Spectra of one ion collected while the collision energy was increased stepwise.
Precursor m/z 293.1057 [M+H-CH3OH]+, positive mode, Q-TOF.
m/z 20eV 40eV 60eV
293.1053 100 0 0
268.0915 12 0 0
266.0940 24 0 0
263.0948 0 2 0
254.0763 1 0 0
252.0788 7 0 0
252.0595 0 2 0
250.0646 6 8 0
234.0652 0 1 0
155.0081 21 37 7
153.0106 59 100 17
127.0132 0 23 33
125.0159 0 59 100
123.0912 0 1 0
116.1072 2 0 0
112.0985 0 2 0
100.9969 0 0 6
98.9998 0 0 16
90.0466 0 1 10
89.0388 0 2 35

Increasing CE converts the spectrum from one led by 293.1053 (C15H18ClN2O2+) to one led by 125.0159 (C7H6Cl+).
fragments: 266.0940 C14H17ClNO2+, 153.0106 C8H6ClO+, 125.0159 C7H6Cl+, 90.0466 C7H6+, 89.0388 C7H5+
formula: C16H21ClN2O3
smiles: CNC(=O)C1(COC)CCCN1C(=O)c1cc(C)cc(Cl)c1
